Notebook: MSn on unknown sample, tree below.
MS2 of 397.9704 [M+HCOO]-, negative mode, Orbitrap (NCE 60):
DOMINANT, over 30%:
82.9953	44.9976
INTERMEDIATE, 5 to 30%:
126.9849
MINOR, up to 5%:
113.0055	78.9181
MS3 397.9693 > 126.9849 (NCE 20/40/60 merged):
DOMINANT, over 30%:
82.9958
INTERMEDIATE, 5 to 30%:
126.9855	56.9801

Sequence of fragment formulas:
C15H13BrNO5S- -(C10H10BrNO3)-> C5H3O2S-
Formula: C14H12BrNO3S
Smiles: Brc1ccc(CNC(=O)COC(=O)c2ccsc2)cc1
